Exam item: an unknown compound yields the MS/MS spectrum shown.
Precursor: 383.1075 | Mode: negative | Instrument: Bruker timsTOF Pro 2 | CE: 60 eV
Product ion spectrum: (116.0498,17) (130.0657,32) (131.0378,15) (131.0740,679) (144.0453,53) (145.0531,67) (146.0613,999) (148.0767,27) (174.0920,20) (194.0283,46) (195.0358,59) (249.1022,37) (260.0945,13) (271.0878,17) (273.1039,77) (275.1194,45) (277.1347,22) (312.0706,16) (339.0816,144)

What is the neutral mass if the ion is [M-H]-? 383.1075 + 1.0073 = 384.1148 Da.
152 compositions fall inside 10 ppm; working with C20H20N2O4S (+1.0 ppm; RDBE 12).
Fragment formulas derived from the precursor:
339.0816 C18H15N2O3S-, loss of C2H4O
195.0358 C9H9NO2S-, loss of C11H10NO2
194.0283 C9H8NO2S-, loss of C11H11NO2
146.0613 C9H8NO-, loss of C11H11NO3S
145.0531 C9H7NO-, loss of C11H12NO3S
144.0453 C9H6NO-, loss of C11H13NO3S
131.0740 C9H9N-, loss of C11H10NO4S
130.0657 C9H8N-, loss of C11H11NO4S
Pretty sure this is CC(=O)N1CCCc2ccc(S(=O)(=O)Nc3ccc4occ(C)c4c3)cc21 - formula checks out as C20H20N2O4S.
